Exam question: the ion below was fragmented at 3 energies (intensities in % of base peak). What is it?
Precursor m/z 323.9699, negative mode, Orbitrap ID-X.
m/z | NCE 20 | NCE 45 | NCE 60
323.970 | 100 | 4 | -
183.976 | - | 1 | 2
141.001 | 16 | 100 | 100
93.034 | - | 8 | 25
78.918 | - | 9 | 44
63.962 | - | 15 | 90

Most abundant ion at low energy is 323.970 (C13H11BrNO2S-); at high energy it is 141.001 (C6H5O2S-).
adduct: [M-H]-
fragments: 141.001 C6H5O2S-; 78.918 Br-; 63.962 O2S-
formula: C13H12BrNO2S
smiles: Cc1cc(Br)ccc1NS(=O)(=O)c1ccccc1
